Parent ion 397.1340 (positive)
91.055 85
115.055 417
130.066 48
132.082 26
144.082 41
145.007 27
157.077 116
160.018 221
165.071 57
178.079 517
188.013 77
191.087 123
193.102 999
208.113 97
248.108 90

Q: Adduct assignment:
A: [M+H]+
Q: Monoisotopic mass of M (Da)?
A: 396.1256
Q: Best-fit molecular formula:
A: C20H20N4O3S
Q: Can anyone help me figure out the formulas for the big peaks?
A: 193.102 C15H13+, 178.079 C14H10+, 115.055 C9H7+
Q: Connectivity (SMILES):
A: O=C(Cn1cc(S(N)(=O)=O)cn1)N1CCc2ccccc2C1c1ccccc1
Q: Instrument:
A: Bruker timsTOF Pro 2
Q: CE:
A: 40 eV
Q: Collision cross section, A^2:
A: 198.5
